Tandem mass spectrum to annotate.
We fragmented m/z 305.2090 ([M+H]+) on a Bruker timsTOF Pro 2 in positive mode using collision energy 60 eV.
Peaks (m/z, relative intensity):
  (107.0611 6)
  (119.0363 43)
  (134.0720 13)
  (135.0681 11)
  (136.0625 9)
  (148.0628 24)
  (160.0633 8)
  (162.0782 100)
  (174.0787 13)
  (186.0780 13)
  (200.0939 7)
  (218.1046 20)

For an [M+H]+ ion, the uncharged species has mass 305.2090 - 1.0073 = 304.2017 Da.
Note: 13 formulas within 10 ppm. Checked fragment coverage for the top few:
C15H24N6O +1.9 ppm, 92%
C13H29N4O2P -3.6 ppm, 27%
C14H28N2O5 +6.3 ppm, 65%
The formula C15H24N6O best accounts for the observed fragments, at +1.9 ppm and RDBE 7.
Breaking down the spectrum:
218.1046 C10H12N5O+, loss of C5H13N
186.0780 C9H8N5+, loss of C6H17NO
162.0782 C7H8N5+, loss of C8H17NO
148.0628 C6H6N5+, loss of C9H19NO
119.0363 C5H3N4+, loss of C10H22N2O
Product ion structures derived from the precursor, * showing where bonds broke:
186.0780 *N(*)c1ncnc2c1cnn2C(C)(C)C
119.0363 *c1ncnc2c1cnn2*
We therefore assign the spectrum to CN1CCN(c2ncnc3c2cnn3C(C)(C)C)CC1CO, a compound of formula C15H24N6O.
